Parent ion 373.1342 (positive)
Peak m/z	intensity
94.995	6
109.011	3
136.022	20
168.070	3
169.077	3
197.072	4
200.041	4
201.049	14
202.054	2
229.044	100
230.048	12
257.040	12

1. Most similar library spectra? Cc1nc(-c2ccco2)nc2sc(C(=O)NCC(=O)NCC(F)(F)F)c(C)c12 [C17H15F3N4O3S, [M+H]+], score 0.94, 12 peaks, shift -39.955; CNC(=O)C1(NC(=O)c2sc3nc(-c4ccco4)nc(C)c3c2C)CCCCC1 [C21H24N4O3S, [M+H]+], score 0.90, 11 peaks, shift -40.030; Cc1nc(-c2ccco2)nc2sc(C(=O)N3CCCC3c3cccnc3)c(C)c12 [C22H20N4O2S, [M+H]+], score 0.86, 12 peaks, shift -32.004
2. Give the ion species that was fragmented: [M+H]+
3. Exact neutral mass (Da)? 372.1256
4. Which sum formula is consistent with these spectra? C18H20N4O3S
5. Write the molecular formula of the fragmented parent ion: C18H21N4O3S+
6. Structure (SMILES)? Cc1nc(-c2ccco2)nc2sc(C(=O)NC(C)C(=O)N(C)C)c(C)c12
7. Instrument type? Bruker timsTOF Pro 2
8. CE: 60 eV
9. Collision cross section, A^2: 194.7
